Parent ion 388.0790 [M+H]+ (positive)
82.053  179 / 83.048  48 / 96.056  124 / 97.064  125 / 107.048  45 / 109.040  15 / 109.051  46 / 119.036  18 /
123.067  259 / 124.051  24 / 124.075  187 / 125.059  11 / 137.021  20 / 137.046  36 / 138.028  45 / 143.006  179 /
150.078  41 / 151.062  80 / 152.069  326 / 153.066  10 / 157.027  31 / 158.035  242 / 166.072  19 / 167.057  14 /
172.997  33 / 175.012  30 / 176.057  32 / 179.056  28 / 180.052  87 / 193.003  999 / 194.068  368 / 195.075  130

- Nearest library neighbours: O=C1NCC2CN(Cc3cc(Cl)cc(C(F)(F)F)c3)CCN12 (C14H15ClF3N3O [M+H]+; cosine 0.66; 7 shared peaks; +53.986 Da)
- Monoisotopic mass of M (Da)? 387.0710
- Provide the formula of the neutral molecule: C15H13ClF3N5O2
- Formula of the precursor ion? C15H14ClF3N5O2+
- Exercise: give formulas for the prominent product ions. 194.068 C7H8N5O2+; 193.003 C8H5ClF3+; 123.067 C5H7N4+
- Compound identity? 8-({[4-chloro-3-(trifluoromethyl)phenyl]methyl}amino)-3,7-dimethyl-2,3,6,7-tetrahydro-1H-purine-2,6-dione
- Structure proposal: Cn1c(NCc2ccc(Cl)c(C(F)(F)F)c2)nc2c1c(=O)[nH]c(=O)n2C
- MS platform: Bruker timsTOF Pro 2
- Collision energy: 60 eV
- Collision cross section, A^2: 182.3
